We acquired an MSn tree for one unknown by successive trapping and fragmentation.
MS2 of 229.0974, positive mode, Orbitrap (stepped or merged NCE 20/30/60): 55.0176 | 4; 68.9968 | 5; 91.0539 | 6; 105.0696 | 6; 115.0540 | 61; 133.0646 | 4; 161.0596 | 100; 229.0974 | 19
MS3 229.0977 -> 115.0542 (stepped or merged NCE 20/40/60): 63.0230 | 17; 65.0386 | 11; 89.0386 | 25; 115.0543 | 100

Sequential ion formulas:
C13H13N2O2+ -(C4H6N2O2)-> C9H7+
ADDUCT	[M+H]+
FORMULA	C13H12N2O2
SMILES	O=C(O)C=Cc1ccc(Cn2ccnc2)cc1
NAME	ozagrel
